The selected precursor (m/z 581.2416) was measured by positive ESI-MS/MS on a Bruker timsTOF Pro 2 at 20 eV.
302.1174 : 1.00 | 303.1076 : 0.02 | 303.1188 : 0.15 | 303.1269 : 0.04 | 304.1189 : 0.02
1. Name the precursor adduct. [2M+Na]+
2. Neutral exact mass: 279.1271
3. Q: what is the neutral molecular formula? C15H18FNO3
4. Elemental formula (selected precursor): C30H36F2N2NaO6+
